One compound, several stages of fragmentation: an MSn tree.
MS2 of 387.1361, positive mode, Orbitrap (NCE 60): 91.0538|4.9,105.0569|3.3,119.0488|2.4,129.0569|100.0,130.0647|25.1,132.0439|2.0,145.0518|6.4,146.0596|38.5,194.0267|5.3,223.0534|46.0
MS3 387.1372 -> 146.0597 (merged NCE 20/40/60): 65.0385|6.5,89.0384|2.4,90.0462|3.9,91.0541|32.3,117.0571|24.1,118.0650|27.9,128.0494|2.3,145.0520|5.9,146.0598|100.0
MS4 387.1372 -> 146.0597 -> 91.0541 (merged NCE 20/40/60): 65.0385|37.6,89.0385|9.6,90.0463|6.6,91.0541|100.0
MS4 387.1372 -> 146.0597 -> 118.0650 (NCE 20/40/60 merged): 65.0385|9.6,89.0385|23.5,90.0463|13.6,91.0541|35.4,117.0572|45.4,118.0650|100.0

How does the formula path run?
C20H23N2O4S+ -(C11H15NO3S)-> C9H8NO+ -(C2HNO)-> C7H7+
C20H23N2O4S+ -(C11H15NO3S)-> C9H8NO+ -(CO)-> C8H8N+
ADDUCT	[M+H]+
FORMULA	C20H22N2O4S
SMILES	CCOc1ccc(C(CO)N(C)S(=O)(=O)c2cccc3cnccc23)cc1
